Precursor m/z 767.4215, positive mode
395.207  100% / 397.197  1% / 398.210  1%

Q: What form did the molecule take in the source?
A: [2M+Na]+
Q: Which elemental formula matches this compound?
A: C20H28N4O3
Q: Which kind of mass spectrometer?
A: Bruker timsTOF Pro 2
Q: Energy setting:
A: 60 eV
Q: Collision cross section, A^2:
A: 282.6
